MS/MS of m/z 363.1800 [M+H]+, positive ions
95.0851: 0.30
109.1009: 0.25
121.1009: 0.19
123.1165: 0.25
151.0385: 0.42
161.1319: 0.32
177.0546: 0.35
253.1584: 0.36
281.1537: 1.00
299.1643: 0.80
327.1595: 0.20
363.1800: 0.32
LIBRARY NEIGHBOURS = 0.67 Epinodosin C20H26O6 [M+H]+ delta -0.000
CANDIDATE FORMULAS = C20H26O6 (-0.6 ppm), C16H23ClN8 (-1.9 ppm), C13H29ClF2N4OS (+2.4 ppm), C19H21F3N4 (+2.5 ppm); 33 CHNOPSFCl formulas within 5 ppm
FORMULA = C20H26O6
FRAGMENTS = 299.1643 C19H23O3+; 281.1537 C19H21O2+; 253.1584 C18H21O+; 177.0546 C10H9O3+; 151.0385 C8H7O3+
RDBE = 8
CLASS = Lipids and lipid-like molecules / Prenol lipids
GROUPS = lactone; ketone; alcohol
SMILES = C=C1C(=O)C23C(=O)OC4CCC(C)(C)C5C(O)OCC45C2CCC1C3O
NAME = Enmein, 13-deoxy-19-hydroxy-, (19R)-
INSTRUMENT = Orbitrap ID-X
COLLISION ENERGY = 30% (normalized)
